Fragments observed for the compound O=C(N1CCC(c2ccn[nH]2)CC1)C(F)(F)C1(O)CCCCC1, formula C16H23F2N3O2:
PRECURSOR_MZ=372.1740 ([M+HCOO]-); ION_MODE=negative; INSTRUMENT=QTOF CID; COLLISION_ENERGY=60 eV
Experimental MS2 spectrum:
mz = { 94.011, 106.053, 121.077, 133.078, 148.087 };
I = { 350, 181, 999, 52, 30 };
assignment = ["C2H2F2NO-", "C6H6N2-", "C7H9N2-", "C8H9N2-", "C8H10N3-"]
CCS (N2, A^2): 180.1
